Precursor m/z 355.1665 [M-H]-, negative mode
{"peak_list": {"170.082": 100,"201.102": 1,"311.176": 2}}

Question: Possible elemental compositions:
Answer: C20H24N2O4 (+0.5 ppm), C11H29N6O3PS (-6.1 ppm), C20H25ClN4 (-8.4 ppm); 59 CHNOPSFCl formulas within 10 ppm
Question: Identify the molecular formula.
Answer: C20H24N2O4
Question: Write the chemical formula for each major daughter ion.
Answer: 170.082 C8H12NO3-
Question: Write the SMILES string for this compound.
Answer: CCn1cc(CC(=O)N2CC3COCCC3(C(=O)O)C2)c2ccccc21
Question: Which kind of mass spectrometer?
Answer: Bruker timsTOF Pro 2
Question: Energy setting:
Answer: 40 eV
Question: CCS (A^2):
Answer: 186.4
